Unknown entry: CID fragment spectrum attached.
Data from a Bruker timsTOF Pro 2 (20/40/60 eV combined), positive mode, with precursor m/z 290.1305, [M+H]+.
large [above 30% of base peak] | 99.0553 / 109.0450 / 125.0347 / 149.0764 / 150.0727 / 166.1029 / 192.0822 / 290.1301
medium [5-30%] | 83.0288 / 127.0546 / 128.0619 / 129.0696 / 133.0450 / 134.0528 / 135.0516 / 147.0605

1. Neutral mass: 289.1227
2. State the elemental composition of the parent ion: C15H17FN3O2+
3. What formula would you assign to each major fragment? 192.0822 C11H11FNO+; 166.1029 C10H13FN+; 149.0764 C10H10F+; 109.0450 C7H6F+; 99.0553 C4H7N2O+
4. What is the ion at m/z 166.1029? C10H13FN+
5. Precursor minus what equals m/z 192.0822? C4H6N2O
6. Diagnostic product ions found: 109.0450 = fluorobenzyl
7. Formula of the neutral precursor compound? C15H16FN3O2
8. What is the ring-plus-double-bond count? 9
9. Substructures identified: urea, benzene ring, aryl fluoride
10. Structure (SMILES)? Cc1cc(NC(=O)N2CCc3cccc(F)c3C2C)no1
